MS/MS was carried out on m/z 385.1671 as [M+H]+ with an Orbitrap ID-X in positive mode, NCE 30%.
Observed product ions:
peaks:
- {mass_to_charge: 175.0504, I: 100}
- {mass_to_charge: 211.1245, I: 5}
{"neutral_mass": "384.1598", "fragments": "211.1245 C11H16FN2O+; 175.0504 C9H7N2O2+", "formula": "C20H21FN4O3", "groups": "amide; methoxy; aniline nitrogen; benzene ring; piperazine; imidazole; aryl fluoride", "name": "6-[4-(4-fluoro-2-methoxyphenyl)piperazine-1-carbonyl]-1-methyl-2,3-dihydro-1H-1,3-benzodiazol-2-one", "smiles": "COc1cc(F)ccc1N1CCN(C(=O)c2ccc3[nH]c(=O)n(C)c3c2)CC1"}
